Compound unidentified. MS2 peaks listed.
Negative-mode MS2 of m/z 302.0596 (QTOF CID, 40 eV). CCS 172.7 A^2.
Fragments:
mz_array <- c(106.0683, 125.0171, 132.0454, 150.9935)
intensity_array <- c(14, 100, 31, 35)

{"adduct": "[M-H]-", "formula": "C16H14ClNO3", "smiles": "Cc1ccc(C(=O)O)cc1NC(=O)Cc1cccc(Cl)c1"}
